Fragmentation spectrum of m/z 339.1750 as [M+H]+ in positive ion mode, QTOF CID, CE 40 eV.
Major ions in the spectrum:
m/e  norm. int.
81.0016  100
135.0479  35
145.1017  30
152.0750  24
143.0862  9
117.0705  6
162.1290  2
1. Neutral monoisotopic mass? 338.1664
2. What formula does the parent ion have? C17H27N2O3S+
3. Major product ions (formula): 152.0750 C5H14NO2S+; 145.1017 C11H13+; 143.0862 C11H11+; 135.0479 C5H11O2S+; 81.0016 CH5O2S+
4. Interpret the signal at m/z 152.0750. C5H14NO2S+
5. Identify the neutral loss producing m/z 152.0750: C12H13NO
6. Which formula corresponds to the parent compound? C17H26N2O3S
7. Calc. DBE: 6
8. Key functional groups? sulfone, urea, benzene ring
9. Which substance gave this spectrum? 3-(4-methanesulfonylbutan-2-yl)-1-[(2-methyl-2,3-dihydro-1H-inden-2-yl)methyl]urea
10. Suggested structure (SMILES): CC(CCS(C)(=O)=O)NC(=O)NCC1(C)Cc2ccccc2C1
